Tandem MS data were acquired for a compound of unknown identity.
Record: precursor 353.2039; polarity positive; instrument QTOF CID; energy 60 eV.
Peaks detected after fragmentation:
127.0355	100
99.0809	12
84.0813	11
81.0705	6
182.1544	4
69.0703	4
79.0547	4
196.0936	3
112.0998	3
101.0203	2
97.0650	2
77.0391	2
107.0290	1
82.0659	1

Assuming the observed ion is [M+H]+, M is 353.2039 - 1.0073 = 352.1966 Da.
Formula: C19H26F2N2O2, +1.1 ppm, RDBE 7 (one of 36 candidates at 10 ppm).
Identify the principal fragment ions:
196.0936 C11H12F2N+, loss of C8H15NO2
182.1544 C11H20NO+, loss of C8H7F2NO
127.0355 C7H5F2+, loss of C12H22N2O2
112.0998 C6H12N2+, loss of C13H15F2O2
99.0809 C6H11O+, loss of C13H16F2N2O
84.0813 C5H10N+, loss of C14H17F2NO2; tetrahydropyridinium (piperidine type)
81.0705 C6H9+, loss of C13H18F2N2O2
79.0547 C6H7+, loss of C13H20F2N2O2
69.0703 C5H9+, loss of C14H18F2N2O2
Answer: 1-[(2,4-difluorophenyl)methyl]-3-{methyl[(oxan-4-yl)methyl]amino}piperidin-2-one; C19H26F2N2O2; O=C1C(N(C)CC2CCOCC2)CCCN1Cc1ccc(F)cc1F
